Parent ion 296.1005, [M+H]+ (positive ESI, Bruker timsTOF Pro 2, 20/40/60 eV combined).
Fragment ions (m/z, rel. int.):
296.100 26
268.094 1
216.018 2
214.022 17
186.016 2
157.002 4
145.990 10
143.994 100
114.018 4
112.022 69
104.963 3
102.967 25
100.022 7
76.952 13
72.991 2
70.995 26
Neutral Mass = 295.0925
Precursor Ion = C12H18N5S2+
Fragments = 214.022 C6H8N5S2+; 143.994 C5H6NS2+; 112.022 C5H6NS+; 100.022 C4H6NS+
Formula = C12H17N5S2
Rdbe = 7
Groups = thioether, thiazole
Name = 1-cyclohexyl-5-{[(2-methyl-1,3-thiazol-4-yl)methyl]sulfanyl}-1H-1,2,3,4-tetrazole
Smiles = Cc1nc(CSc2nnnn2C2CCCCC2)cs1
